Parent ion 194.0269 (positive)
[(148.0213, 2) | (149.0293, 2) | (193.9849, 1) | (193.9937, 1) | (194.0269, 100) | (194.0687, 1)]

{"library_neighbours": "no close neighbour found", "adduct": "[M+H]+", "candidate_formulas": "C9H7NO2S (-0.7 ppm), C7HF2N5 (-2.0 ppm), C4H8ClN5S (+3.8 ppm); 4 CHNOPSFCl formulas within 5 ppm", "formula": "C9H7NO2S", "groups": "carboxylic acid; benzene ring; thiazole", "smiles": "O=C(O)Cc1ccc2ncsc2c1", "instrument": "Orbitrap ID-X", "collision_energy": "NCE 20"}
